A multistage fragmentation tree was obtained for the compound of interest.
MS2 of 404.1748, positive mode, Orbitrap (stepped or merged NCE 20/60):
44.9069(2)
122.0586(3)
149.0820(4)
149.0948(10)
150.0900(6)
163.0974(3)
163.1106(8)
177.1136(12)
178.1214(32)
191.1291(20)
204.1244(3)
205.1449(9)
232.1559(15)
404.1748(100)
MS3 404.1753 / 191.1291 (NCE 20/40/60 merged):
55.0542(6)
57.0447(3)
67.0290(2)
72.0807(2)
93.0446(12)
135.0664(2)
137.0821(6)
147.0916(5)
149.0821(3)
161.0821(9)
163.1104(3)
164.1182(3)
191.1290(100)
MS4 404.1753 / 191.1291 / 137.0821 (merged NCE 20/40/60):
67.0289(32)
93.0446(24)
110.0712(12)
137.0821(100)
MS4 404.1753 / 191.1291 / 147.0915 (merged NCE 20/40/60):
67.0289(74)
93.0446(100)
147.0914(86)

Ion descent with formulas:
C19H26N5O3S+, minus C9H11NO3S gives C10H15N4+, minus C4H6 gives C6H9N4+
C19H26N5O3S+, minus C9H11NO3S gives C10H15N4+, minus CH4N2 gives C9H11N2+
Question: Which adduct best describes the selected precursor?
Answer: [M+H]+
Question: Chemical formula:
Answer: C19H25N5O3S
Question: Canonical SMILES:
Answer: CCC1CN2C=NC(N3CCN(S(=O)(=O)c4cccc(OC)c4)CC3)=CC2=N1
Question: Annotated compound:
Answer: 1-{2-ETHYL-2H,3H-IMIDAZO[1,2-C]PYRIMIDIN-7-YL}-4-(3-METHOXYBENZENESULFONYL)PIPERAZINE
